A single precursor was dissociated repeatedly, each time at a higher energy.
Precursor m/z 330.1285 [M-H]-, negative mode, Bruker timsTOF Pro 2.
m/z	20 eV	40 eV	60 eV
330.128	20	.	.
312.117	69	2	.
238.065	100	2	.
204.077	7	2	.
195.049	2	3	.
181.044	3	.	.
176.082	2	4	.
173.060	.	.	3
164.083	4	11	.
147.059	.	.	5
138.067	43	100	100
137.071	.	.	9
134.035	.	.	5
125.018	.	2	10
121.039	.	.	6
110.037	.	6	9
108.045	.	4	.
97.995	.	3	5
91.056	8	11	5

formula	C17H21N3O2S
smiles	O=C(NCC(O)Cc1ccccc1)C1CCCN1c1nccs1
